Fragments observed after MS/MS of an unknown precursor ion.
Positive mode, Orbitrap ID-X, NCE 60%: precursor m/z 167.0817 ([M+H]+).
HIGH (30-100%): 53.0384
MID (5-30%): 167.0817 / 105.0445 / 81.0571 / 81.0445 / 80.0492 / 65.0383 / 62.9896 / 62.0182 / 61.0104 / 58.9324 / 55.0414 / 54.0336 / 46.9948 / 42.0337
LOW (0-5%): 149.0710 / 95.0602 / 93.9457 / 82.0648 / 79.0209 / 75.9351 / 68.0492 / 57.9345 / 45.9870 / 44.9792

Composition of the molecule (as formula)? C8H10N2O2. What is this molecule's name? 5-cyclopropyl-1-methyl-1h-pyrazole-3-carboxylic acid. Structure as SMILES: c1(C(=O)O)cc(C2CC2)n(C)n1.
